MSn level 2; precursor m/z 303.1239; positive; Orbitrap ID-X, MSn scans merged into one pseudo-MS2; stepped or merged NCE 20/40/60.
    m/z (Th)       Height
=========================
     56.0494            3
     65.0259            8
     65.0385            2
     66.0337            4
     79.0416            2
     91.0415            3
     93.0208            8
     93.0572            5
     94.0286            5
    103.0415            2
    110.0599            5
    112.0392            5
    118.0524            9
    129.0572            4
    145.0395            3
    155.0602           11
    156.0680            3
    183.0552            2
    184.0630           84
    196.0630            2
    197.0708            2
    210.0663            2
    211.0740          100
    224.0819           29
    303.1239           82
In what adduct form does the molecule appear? [M+H]+
Elemental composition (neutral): C18H14N4O
Major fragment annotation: 224.0819 C13H10N3O+; 211.0740 C12H9N3O+; 93.0572 C6H7N+
SMILES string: c1ccc(CNc2ccc(-c3nc4ncccc4o3)cc2)nc1
